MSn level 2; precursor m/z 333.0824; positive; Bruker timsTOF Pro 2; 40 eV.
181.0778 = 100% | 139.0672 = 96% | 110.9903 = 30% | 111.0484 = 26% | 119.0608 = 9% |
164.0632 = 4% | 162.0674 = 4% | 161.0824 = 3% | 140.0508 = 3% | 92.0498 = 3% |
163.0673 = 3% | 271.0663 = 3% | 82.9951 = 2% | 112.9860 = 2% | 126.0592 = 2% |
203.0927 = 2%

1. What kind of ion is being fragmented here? [M+H]+
2. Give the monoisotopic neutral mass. 332.0743
3. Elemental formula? C15H13FN4O2S
4. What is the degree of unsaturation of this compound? 11
5. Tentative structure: CC(=O)Nc1ccc(F)c(NCc2noc(-c3ccsc3)n2)c1
